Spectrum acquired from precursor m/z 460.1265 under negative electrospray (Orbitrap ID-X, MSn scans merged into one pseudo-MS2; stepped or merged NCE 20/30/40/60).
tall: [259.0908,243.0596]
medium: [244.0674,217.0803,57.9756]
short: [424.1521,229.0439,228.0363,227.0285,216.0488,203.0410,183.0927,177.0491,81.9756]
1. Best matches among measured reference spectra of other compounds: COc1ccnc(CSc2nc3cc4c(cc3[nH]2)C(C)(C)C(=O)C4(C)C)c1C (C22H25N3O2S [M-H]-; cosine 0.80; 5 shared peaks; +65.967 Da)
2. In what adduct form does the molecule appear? [M+Cl]-
3. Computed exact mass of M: 425.1573
4. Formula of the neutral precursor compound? C23H24FN3O2S
5. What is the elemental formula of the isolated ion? C23H24ClFN3O2S-
6. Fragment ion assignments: 243.0596 C13H11N2OS-; 227.0285 C12H7N2OS-; 177.0491 C9H9N2S-
7. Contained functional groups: amide, ketone, nitrile, thioether, benzene ring, pyridine, aryl fluoride
8. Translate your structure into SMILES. CCc1c(C#N)c(SCCC(=O)Nc2ccc(F)cc2)nc2c1C(=O)CC(C)(C)C2
